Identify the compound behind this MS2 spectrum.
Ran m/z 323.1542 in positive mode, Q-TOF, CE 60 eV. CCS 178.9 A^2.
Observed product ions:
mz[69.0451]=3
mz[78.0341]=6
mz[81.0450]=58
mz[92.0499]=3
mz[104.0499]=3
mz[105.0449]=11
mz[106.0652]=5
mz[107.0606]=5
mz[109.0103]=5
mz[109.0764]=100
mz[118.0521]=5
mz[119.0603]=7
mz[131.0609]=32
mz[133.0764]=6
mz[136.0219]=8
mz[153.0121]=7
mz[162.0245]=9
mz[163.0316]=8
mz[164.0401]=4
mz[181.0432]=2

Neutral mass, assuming [M+H]+: 323.1542 - 1.0073 = 322.1469 Da.
37 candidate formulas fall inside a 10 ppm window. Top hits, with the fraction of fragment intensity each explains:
C15H22N4O2S +1.8 ppm, 95%
C17H23ClN2O2 +6.6 ppm, 86%
C17H20F2N2O2 -7.3 ppm, 92%
Record: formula C15H22N4O2S; mass accuracy +1.8 ppm; RDBE 7; chosen by fragment support.
How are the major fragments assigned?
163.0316 C8H7N2S+, loss of C7H16N2O2
162.0245 C8H6N2S+, loss of C7H17N2O2
136.0219 C7H6NS+, loss of C8H17N3O2
131.0609 C8H7N2+, loss of C7H16N2O2S
109.0764 C6H9N2+, loss of C9H14N2O2S
105.0449 C6H5N2+, loss of C9H18N2O2S
81.0450 C4H5N2+, loss of C11H18N2O2S
Assign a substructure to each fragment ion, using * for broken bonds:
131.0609 *CCCNc1ccc(*)nc1
109.0764 *CCCn1cccn1
105.0449 *CNc1ccc(*)nc1
81.0450 *Cn1cccn1
What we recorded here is 6-(2-methylpropane-2-sulfonyl)-N-[3-(1H-pyrazol-1-yl)propyl]pyridin-3-amine, with formula C15H22N4O2S and SMILES CC(C)(C)S(=O)(=O)c1ccc(NCCCn2cccn2)cn1.
